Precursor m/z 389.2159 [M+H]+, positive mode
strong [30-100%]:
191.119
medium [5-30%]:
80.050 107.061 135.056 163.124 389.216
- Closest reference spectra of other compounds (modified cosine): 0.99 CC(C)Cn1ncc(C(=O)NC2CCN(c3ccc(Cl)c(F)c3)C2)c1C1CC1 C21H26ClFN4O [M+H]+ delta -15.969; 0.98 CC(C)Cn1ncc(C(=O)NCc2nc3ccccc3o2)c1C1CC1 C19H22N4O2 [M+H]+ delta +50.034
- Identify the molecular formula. C21H26F2N4O
- Parent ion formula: C21H27F2N4O+
- Fragment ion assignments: 191.119 C11H15N2O+; 135.056 C7H7N2O+; 80.050 C5H6N+
- Assigned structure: CC(C)Cn1ncc(C(=O)NC2CCN(c3ccc(F)cc3F)C2)c1C1CC1
- Instrument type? Bruker timsTOF Pro 2
- Energy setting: 20/40/60 eV combined
- Collision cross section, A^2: 196.9
